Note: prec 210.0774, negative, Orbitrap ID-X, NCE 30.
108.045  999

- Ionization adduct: [M-H]-
- Elemental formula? C10H13NO4
- Fragment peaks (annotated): 108.045 C6H6NO-
- Proposed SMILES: Cc1cccc(=O)n1CC(C)(O)C(=O)O
